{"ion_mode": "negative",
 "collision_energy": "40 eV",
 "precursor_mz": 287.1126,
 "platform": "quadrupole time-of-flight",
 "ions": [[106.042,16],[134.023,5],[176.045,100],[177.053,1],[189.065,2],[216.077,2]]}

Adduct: [M-H]-
Q: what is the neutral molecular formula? C12H15F3N4O
Proposed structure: Cc1cc(C(F)(F)F)nc(NC2CCC(=O)NC2C)n1
